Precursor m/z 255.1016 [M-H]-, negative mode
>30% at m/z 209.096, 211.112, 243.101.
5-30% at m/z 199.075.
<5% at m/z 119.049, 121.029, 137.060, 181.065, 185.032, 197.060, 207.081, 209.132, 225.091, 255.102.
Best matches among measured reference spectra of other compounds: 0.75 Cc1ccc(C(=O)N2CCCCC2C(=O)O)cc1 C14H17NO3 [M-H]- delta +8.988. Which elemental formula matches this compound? C16H16O3. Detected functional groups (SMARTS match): carboxylic acid, alcohol, benzene ring. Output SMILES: CC(C(=O)O)c1cccc(C(O)c2ccccc2)c1. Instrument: Orbitrap ID-X. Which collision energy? NCE 15/20/60 merged.
